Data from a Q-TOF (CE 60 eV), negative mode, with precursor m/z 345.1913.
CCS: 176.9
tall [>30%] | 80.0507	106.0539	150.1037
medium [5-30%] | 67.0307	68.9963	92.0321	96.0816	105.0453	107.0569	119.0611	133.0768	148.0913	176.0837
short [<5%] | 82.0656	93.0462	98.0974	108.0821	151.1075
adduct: [M-H]-
neutral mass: 346.1980
precursor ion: C16H24F3N4O-
fragments: 176.0837 C9H10N3O-; 150.1037 C8H12N3-; 119.0611 C7H7N2-; 106.0539 C6H6N2-; 105.0453 C6H5N2-; 96.0816 C6H10N-; 92.0321 C3H4F2N-; 80.0507 C5H6N-
formula: C16H25F3N4O
rdbe: 5
groups: urea, piperidine, pyrazole, trifluoromethyl
smiles: CC(C)(C)CC(NC(=O)N1CCCCC1c1cn[nH]c1)C(F)(F)F
